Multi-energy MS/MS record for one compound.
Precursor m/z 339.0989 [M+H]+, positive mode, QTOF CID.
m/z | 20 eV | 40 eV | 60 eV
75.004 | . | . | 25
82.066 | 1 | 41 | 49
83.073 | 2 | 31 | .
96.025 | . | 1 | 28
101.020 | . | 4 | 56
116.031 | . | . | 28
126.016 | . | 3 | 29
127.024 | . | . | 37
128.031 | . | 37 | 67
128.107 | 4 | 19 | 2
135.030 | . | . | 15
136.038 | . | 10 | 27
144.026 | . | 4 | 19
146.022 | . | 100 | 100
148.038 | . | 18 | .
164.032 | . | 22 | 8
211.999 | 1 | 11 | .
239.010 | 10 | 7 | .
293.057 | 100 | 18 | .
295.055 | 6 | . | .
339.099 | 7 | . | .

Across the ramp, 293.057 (C11H12F3N2O2S+) is the base peak at the low end and 146.022 (C6H3F3N+) at the high end.
Assign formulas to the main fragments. 293.057 C11H12F3N2O2S+, 211.999 C6H5F3NO2S+, 148.038 C6H5F3N+, 146.022 C6H3F3N+, 128.107 C7H14NO+, 83.073 C5H9N+, 82.066 C5H8N+
Top-ranked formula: C13H17F3N2O3S
Q: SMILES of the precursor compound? CCOC1CCCN(S(=O)(=O)c2ccc(C(F)(F)F)nc2)C1
